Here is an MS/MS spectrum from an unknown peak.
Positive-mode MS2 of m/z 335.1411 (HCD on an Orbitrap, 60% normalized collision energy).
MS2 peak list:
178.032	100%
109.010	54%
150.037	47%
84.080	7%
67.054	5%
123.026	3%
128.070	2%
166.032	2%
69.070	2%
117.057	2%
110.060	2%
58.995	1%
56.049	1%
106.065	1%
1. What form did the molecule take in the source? [M+H]+
2. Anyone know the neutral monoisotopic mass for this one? 334.1351
3. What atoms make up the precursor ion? C17H23N2O3S+
4. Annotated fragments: 178.032 C9H8NOS+, 150.037 C8H8NS+, 84.080 C5H10N+, 67.054 C5H7+
5. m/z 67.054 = C5H7+
6. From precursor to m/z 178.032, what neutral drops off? C8H15NO2
7. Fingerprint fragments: 84.080 = tetrahydropyridinium (piperidine type)
8. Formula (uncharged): C17H22N2O3S
9. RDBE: 8
10. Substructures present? ester, amide, piperidine, thiophene
11. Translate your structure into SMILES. CCOC(=O)C1CCN(C(=O)c2cc3sc(C)cc3n2C)CC1
